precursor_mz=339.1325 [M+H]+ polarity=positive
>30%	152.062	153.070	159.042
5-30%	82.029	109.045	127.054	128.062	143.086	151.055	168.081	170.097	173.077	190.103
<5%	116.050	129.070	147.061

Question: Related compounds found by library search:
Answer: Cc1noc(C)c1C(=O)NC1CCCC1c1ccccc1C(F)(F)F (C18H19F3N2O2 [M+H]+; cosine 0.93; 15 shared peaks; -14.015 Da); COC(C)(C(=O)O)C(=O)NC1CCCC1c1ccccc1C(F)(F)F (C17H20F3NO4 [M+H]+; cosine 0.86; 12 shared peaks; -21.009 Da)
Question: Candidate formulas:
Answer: C17H17F3N2O2 (+3.0 ppm), C10H14F4N8O (+7.6 ppm), C12H15F5N6 (-7.7 ppm), C20H14N6 (-8.2 ppm), C14H26O5S2 (+9.0 ppm); 70 CHNOPSFCl formulas within 10 ppm
Question: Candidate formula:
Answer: C17H17F3N2O2
Question: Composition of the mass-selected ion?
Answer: C17H18F3N2O2+
Question: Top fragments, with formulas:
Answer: 173.077 C12H10F+; 170.097 C12H12N+; 159.042 C8H6F3+; 128.062 C10H8+; 109.045 C7H6F+
Question: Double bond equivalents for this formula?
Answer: 9
Question: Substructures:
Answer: amide, benzene ring, trifluoromethyl
Question: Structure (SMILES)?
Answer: C1CCC(c2ccccc2C(F)(F)F)C1NC(=O)c1cc(C)no1
Question: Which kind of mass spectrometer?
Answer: Bruker timsTOF Pro 2
Question: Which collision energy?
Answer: 60 eV
